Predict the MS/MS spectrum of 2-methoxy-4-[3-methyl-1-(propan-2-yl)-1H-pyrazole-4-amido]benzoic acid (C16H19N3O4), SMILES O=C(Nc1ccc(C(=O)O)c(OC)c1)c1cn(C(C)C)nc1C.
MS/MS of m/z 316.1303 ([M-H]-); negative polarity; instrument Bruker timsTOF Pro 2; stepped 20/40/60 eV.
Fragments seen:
Moderate (5-30%):
107.0378 [C6H5NO-], 123.0929 [C7H11N2-], 134.0248 [C7H4NO2-], 213.0546, 214.0616 [C11H8N3O2-], 256.1096 [C14H14N3O2-]
Major (above 30% of base peak):
272.1414 [C15H18N3O2-], 316.1311 [C16H18N3O4-]
